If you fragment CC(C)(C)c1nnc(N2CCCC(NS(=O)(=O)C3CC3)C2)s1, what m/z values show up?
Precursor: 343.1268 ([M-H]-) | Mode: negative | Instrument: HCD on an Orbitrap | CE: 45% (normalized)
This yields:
         m/z  rel. int. %          ion
======================================
    105.0010          100     C3H5O2S-
    120.0119           88    C3H6NO2S-
    174.0792           58
    343.1261           36 C14H23N4O2S2-
    239.1325           26   C11H19N4S-
     63.9620            8         O2S-
    156.0600            8    C6H10N3S-
